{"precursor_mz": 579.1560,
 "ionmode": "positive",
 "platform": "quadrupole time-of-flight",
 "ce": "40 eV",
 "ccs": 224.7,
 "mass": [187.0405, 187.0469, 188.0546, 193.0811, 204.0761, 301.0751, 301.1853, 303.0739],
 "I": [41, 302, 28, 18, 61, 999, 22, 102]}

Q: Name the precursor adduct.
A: [2M+Na]+
Q: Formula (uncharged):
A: C12H14N4O2S
